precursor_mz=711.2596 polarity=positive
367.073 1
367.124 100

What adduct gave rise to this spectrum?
[2M+Na]+
So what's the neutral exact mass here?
344.1348
Give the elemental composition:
C16H19F3N2O3
Which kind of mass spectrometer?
Bruker timsTOF Pro 2
Energy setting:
20 eV
Collision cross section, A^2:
256.8
